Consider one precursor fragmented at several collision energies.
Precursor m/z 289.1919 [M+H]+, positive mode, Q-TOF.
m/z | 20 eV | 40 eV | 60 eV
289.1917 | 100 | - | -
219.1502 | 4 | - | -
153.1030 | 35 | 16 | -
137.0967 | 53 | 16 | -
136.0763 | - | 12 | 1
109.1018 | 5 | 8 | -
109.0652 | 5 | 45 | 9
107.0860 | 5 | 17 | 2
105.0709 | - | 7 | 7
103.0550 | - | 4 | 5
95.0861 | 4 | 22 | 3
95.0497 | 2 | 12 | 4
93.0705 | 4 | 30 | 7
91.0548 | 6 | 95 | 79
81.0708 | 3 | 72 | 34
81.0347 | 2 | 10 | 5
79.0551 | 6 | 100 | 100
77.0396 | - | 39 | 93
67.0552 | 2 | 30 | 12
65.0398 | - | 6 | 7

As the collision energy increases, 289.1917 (C17H25N2O2+) gives way to 79.0551 (C6H7+) as the dominant ion.
Assigned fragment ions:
153.1030 C8H13N2O+; 137.0967 C9H13O+; 136.0763 C8H10NO+; 109.0652 C7H9O+; 107.0860 C8H11+; 95.0861 C7H11+; 95.0497 C6H7O+; 93.0705 C7H9+
What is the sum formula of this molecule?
C17H24N2O2
Output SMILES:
C1CCc2c(CNC3C4CCOC4C34CCC4)noc2C1
